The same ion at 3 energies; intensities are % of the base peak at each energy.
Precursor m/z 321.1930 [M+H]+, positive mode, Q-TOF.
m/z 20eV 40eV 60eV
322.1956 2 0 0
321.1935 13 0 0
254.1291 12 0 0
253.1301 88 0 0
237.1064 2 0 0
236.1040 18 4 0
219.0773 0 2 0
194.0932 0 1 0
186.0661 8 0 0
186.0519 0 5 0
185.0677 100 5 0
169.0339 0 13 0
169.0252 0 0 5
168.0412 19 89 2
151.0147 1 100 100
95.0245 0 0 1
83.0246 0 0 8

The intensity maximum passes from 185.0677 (C6H9N4O3+) at low energy to 151.0147 (C6H3N2O3+) at high energy.
Question: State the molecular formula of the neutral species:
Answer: C16H24N4O3
Question: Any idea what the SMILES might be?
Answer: Cn1nc(C(=O)NC2(C)CCC2)c(O)c1C(=O)NC1(C)CCC1
